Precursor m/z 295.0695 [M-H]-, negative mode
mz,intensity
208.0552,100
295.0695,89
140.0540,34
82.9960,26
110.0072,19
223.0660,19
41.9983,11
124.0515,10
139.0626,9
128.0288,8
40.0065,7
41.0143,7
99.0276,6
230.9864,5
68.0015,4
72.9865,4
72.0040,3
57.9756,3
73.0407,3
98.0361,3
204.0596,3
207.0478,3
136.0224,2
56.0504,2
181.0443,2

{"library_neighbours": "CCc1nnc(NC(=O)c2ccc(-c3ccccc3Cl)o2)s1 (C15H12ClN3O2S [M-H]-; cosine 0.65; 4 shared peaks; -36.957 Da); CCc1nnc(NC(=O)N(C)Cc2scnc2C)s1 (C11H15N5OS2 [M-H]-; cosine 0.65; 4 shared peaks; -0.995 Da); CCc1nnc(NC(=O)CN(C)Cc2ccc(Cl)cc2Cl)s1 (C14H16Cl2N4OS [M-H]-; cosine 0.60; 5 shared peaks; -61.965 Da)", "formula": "C12H16N4OS2", "diagnostic_ions": "41.9983 = cyanate", "smiles": "c1(CC)nnc(NC(=O)N(C)C(C)c2cccs2)s1", "instrument": "Orbitrap ID-X, MSn scans merged into one pseudo-MS2", "collision_energy": "stepped or merged NCE 20/30/40/60"}
